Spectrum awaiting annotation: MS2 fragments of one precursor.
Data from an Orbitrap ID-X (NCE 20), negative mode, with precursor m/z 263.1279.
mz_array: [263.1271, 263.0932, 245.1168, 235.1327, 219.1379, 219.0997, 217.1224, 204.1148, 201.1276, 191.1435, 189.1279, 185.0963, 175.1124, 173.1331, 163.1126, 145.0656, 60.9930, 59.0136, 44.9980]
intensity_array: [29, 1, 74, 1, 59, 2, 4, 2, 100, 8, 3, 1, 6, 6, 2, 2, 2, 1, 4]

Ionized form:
[M-H]-
Best-fit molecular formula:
C15H20O4
Structural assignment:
CC1=C2CC(C)(C)CC2C(O)C2=C(C1)C(=O)OC2O
Proper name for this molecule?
Blennin B
